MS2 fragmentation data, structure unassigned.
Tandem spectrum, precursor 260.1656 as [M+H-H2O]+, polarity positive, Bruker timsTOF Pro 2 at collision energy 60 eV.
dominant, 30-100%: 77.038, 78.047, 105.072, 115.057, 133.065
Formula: C16H23NO3
Groups: amide, phenol, alcohol, benzene ring
Smiles: Cc1cc(CCNC(=O)CC2(O)CCC2)cc(C)c1O
